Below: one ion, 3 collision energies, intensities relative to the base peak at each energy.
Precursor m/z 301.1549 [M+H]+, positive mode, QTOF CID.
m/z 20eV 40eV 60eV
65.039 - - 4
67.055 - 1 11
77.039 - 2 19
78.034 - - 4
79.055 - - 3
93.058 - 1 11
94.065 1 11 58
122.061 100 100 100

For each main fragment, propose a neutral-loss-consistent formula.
122.061 C7H8NO+, 94.065 C6H8N+, 93.058 C6H7N+, 77.039 C6H5+
Suggest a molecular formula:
C17H20N2O3
Inferred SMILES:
CCOC(=O)C(NC(=O)c1[nH]c(C)cc1C)c1ccccc1
